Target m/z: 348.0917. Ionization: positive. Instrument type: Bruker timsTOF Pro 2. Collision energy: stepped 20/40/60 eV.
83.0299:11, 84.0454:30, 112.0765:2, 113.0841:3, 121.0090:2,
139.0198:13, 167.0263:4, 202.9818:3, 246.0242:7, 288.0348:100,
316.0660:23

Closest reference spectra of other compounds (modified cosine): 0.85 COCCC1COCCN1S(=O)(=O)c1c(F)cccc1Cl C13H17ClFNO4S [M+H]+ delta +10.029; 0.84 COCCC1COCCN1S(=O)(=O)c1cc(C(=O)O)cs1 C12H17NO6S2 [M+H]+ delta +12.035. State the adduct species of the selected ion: [M+H]+. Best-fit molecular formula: C14H18FNO6S. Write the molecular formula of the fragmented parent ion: C14H19FNO6S+. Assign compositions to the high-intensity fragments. 316.0660 C13H15FNO5S+, 288.0348 C11H11FNO5S+, 84.0454 C4H6NO+. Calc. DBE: 6. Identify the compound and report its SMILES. COCCC1COCCN1S(=O)(=O)c1ccc(C(=O)O)c(F)c1.
